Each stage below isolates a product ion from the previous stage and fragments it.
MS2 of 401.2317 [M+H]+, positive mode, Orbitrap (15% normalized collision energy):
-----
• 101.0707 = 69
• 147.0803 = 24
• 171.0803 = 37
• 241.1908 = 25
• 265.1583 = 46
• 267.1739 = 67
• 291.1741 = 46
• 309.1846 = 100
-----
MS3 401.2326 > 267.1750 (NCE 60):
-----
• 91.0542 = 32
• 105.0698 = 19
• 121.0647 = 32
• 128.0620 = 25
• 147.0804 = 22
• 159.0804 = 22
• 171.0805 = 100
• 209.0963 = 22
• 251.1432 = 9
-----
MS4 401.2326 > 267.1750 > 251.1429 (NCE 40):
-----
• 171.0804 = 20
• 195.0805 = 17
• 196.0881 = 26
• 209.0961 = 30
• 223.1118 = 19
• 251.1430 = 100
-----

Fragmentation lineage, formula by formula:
C24H33O5+ -(C5H10O4)-> C19H23O+ -(CH4)-> C18H19O+
Formula	C24H32O5
Class	Pregnane steroids
Smiles	CCC(=O)OC1(C(C)=O)CCC2C3CCC4=CC(=O)C=CC4(C)C3C(O)CC21C
Name	deprodone propionate
